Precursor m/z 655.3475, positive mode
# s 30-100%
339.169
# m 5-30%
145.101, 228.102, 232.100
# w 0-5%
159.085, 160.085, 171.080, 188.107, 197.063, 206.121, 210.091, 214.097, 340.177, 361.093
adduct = [2M+Na]+
formula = C18H24N2O3
smiles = CC1CC1CNC(=O)N1CCC(c2ccccc2C(=O)O)CC1
instrument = Bruker timsTOF Pro 2
collision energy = 60 eV
ccs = 252.9
